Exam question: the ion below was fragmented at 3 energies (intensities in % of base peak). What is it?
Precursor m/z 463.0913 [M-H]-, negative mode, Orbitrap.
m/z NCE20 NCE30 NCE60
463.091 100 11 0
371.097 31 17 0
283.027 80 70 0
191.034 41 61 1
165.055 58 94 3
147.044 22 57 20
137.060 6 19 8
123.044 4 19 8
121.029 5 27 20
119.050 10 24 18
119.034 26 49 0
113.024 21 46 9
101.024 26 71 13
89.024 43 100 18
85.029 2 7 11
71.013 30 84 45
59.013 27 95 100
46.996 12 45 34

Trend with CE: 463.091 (C18H23O12S-) dominant early, 59.013 (C2H3O2-) dominant late.
Peak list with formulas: 371.097 C16H19O10-; 283.027 C12H11O6S-; 191.034 C10H7O4-; 165.055 C9H9O3-; 147.044 C9H7O2-; 137.060 C8H9O2-; 123.044 C7H7O2-; 121.029 C7H5O2-. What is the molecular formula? C18H24O12S. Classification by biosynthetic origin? Terpenoids / Monoterpenoids / Iridoids monoterpenoids. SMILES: OCC1OC(OC2OC=C(C(=O)O)C3C(O)C=C(COC(=O)SC)C23)C(O)C(O)C1O. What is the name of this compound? paederosidic acid. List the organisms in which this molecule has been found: Paederia scandens, Paederia foetida, Saprosma scortechinii.
